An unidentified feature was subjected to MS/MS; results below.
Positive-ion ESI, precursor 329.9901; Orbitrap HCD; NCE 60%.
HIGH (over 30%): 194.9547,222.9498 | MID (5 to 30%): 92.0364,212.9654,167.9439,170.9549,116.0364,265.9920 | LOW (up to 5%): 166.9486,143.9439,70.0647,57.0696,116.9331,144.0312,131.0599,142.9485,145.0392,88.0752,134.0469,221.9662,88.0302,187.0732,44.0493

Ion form [M+H]+; neutral M computed as 329.9901 - 1.0073 = 328.9828.
The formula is C11H12BrN3O2S (-1.6 ppm, RDBE 7).
Explaining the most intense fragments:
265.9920 C10H9BrN3O+, loss of CH4OS
222.9498 C8H4BrN2O+, loss of C3H9NOS
194.9547 C7H4BrN2+, loss of C4H9NO2S
116.0364 C7H4N2+, loss of C4H9BrNO2S
Identified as C[S+]([O-])CCNC(=O)c1ccc2c(Br)cnn2c1 (molecular formula C11H12BrN3O2S).
